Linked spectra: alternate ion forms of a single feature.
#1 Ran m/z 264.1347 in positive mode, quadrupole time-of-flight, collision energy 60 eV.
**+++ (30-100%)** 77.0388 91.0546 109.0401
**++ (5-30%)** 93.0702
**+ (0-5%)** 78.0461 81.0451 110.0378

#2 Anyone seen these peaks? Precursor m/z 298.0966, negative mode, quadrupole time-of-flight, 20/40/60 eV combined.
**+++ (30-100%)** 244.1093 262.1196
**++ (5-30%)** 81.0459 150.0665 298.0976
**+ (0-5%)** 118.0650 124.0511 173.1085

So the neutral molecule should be 263.1274 from 264.1347 as [M+H]+, 263.1272 from 298.0966 as [M+Cl]-.
1. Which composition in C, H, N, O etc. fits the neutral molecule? C13H17N3O3
2. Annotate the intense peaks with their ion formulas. from the [M+Cl]- precursor, 262.1196 C13H16N3O3-; 244.1093 C13H14N3O2-; 150.0665 C7H8N3O-; 124.0511 C5H6N3O-; 81.0459 C4H5N2-
3. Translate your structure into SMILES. Cc1c[nH]nc1C(=O)NC1CC2CC(C(=O)O)CC21
